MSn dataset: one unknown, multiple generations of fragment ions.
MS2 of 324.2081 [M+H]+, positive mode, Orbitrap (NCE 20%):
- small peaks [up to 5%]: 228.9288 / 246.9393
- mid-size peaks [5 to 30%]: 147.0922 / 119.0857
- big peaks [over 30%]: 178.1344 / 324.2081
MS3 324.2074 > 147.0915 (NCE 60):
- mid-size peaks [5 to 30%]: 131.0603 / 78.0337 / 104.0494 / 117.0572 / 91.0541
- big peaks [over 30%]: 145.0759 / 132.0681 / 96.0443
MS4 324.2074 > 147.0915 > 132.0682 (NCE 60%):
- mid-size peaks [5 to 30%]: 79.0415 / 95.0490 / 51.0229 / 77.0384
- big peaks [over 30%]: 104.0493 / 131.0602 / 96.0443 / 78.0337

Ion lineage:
C20H26N3O+ -(C11H15NO)-> C9H11N2+ -(CH3)-> C8H8N2+
Q: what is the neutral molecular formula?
C20H25N3O
Annotated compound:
2-(4-ethylphenyl)-1-[4-(4-methylpyrimidin-2-yl)piperidin-1-yl]ethan-1-one
SMILES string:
Cc1ccnc(C2CCN(C(=O)Cc3ccc(CC)cc3)CC2)n1
